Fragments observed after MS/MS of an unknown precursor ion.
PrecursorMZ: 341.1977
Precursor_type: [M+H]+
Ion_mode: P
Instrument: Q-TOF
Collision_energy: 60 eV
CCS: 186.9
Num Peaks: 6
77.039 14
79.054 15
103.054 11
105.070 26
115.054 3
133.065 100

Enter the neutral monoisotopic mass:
340.1899
Elemental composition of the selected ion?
C19H25N4O2+
List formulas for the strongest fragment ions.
133.065 C9H9O+; 105.070 C8H9+; 79.054 C6H7+
Peak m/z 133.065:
C9H9O+
Assign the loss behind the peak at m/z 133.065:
C10H16N4O
Do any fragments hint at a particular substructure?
77.039 = phenyl
Which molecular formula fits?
C19H24N4O2
Sum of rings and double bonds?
10
Q: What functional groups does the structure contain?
amide; tertiary amine; benzene ring; pyrrolidine; pyrazole
Structure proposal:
c1c(C2CN(Cc3ccc4c(c3)CCO4)CC2C(=O)NC)cnn1C
